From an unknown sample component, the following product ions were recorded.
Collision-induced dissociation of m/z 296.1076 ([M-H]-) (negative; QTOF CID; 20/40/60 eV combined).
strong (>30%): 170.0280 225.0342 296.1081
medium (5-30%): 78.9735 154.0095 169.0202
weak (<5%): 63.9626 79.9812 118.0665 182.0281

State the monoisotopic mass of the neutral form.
297.1147
Neutral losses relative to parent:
C4H9N (pyrrolidine) to 225.0342
What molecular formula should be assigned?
C13H19N3O3S
Sum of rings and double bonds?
6
Can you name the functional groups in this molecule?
sulfonamide, urea, benzene ring, pyrrolidine
Can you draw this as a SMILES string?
c1(S(N)(=O)=O)ccc(CCNC(=O)N2CCCC2)cc1
